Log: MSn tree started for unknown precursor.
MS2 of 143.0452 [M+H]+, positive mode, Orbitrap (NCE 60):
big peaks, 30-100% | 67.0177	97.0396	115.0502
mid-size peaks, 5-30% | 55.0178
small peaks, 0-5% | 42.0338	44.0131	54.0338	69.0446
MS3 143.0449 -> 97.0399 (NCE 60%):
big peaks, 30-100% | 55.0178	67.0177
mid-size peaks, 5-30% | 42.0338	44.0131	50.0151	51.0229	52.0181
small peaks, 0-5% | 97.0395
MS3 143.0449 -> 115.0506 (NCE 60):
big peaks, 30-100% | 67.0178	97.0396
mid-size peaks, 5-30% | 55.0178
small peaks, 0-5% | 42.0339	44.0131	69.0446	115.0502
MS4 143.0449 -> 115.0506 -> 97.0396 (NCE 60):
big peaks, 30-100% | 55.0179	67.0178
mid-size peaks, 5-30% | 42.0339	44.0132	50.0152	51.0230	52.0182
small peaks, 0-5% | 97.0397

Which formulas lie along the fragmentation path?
C5H7N2O3+ -(CH2O2)-> C4H5N2O+
C5H7N2O3+ -(CO)-> C4H7N2O2+ -(H2O)-> C4H5N2O+
What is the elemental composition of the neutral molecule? C5H6N2O3. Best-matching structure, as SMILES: O=C(O)CC1=NNC(=O)C1. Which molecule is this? 2-(5-oxo-4,5-dihydro-1H-pyrazol-3-yl)acetic acid.
